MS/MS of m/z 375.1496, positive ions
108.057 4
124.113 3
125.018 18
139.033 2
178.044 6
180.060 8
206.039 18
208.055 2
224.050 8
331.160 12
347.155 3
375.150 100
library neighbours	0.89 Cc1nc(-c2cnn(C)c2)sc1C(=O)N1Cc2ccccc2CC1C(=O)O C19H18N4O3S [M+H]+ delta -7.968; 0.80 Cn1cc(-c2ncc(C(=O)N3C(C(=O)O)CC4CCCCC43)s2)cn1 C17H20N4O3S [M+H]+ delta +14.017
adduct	[M+H]+
neutral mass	374.1413
candidate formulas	C18H22N4O3S (+2.8 ppm), C16H19FN8S (-3.8 ppm), C17H26O7S (+6.4 ppm); 102 CHNOPSFCl formulas within 10 ppm
formula	C18H22N4O3S
neutral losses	CO2 (carbon dioxide) to 331.160
smiles	Cc1nc(-c2cnn(C)c2)sc1C(=O)N1C(C(=O)O)CC2CCCCC21
instrument	Bruker timsTOF Pro 2
collision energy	stepped 20/40/60 eV
ccs	192.3
